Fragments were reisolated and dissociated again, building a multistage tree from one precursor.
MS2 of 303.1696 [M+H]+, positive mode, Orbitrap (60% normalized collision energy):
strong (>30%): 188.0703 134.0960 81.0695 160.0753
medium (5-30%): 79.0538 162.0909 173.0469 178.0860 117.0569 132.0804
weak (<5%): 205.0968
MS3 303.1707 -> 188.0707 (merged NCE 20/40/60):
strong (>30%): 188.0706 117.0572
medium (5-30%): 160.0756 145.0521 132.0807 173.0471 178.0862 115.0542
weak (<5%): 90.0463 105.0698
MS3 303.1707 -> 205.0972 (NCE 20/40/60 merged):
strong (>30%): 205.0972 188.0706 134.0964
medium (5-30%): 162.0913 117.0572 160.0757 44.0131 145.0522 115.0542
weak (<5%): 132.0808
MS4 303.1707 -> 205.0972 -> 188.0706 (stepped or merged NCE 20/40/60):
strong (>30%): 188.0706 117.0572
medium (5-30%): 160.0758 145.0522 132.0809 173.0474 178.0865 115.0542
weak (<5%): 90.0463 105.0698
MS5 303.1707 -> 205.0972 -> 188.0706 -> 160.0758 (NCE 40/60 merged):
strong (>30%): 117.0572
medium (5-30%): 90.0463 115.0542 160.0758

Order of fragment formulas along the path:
C17H23N2O3+ -(C6H13NO)-> C11H10NO2+
C17H23N2O3+ -(C6H10O)-> C11H13N2O2+ -(H3N)-> C11H10NO2+ -(CO)-> C10H10NO+
1. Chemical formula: C17H22N2O3
2. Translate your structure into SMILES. CC1(C)C(=O)Nc2ccc(C(=O)NC3CCC(O)CC3)cc21
